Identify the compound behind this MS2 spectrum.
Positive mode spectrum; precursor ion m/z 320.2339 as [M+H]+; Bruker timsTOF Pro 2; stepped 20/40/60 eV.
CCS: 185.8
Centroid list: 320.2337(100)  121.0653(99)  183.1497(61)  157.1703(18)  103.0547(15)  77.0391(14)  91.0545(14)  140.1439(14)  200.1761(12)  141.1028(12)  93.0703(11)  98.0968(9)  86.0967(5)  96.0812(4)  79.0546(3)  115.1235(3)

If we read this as [M+H]+, the neutral should be 320.2339 - 1.0073 = 319.2266 Da.
10 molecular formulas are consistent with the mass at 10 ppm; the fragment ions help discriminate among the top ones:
C15H30FN3O3 -1.6 ppm, 47%
C18H29N3O2 +2.0 ppm, 100%
C13H30ClN7 +4.7 ppm, 51%
C11H26FN9O +6.9 ppm, 52%
C15H33N3O2S -8.5 ppm, 47%
The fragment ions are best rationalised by C18H29N3O2 (delta +2.0 ppm, RDBE 6).
The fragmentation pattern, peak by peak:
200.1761 C10H22N3O+, loss of C8H8O
183.1497 C10H19N2O+, loss of C8H11NO
157.1703 C9H21N2+, loss of C9H9NO2
141.1028 C7H13N2O+, loss of C11H17NO
140.1439 C9H18N+, loss of C9H12N2O2
121.0653 C8H9O+, loss of C10H21N3O
103.0547 C8H7+, loss of C10H23N3O2
91.0545 C7H7+, loss of C11H23N3O2
77.0391 C6H5+, loss of C12H25N3O2
Verdict: CC(C)N1CCCC(CNC(=O)NC2CCCc3occc32)C1 (formula C18H29N3O2).
